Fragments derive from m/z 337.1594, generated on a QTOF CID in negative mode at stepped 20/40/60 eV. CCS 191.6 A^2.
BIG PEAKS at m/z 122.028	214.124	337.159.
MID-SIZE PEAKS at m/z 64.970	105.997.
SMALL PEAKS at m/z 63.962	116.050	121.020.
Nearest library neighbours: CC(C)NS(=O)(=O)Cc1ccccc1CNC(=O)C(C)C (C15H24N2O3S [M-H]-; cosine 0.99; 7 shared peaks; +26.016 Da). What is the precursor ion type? [M-H]-. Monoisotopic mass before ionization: 338.1664. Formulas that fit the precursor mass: C15H20F2N6O (0.0 ppm), C17H26N2O3S (+0.8 ppm), C7H22ClF3N10 (-0.8 ppm), C15H28FO5P (+2.5 ppm), C17H26F4S (-7.3 ppm); 43 CHNOPSFCl formulas within 10 ppm. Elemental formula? C17H26N2O3S. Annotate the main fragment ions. 214.124 C14H16NO-; 122.028 C3H8NO2S-; 121.020 C3H7NO2S-; 105.997 C2H4NO2S-; 64.970 HO2S-; 63.962 O2S-. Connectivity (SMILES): CC(C)NS(=O)(=O)Cc1ccccc1CNC(=O)C1CCCC1. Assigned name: N-[(2-{[(propan-2-yl)sulfamoyl]methyl}phenyl)methyl]cyclopentanecarboxamide.
